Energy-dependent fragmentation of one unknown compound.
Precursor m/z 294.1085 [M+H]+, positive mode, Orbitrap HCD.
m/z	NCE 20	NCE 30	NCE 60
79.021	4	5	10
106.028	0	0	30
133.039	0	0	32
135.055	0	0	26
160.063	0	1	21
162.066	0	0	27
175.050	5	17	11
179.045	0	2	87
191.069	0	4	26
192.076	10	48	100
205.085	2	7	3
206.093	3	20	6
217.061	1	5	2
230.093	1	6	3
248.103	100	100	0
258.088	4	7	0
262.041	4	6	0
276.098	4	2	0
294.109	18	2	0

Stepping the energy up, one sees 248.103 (C12H14N3O3+) lose its lead to 192.076 (C9H10N3O2+).
1. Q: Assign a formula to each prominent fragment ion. 248.103 C12H14N3O3+; 206.093 C10H12N3O2+; 192.076 C9H10N3O2+; 191.069 C9H9N3O2+; 175.050 C9H7N2O2+; 162.066 C8H8N3O+; 135.055 C7H7N2O+; 133.039 C7H5N2O+
2. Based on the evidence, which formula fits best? C13H15N3O5
3. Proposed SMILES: Cc1cc(C(=O)NCC(C)(O)C(=O)O)c2c(C)noc2n1
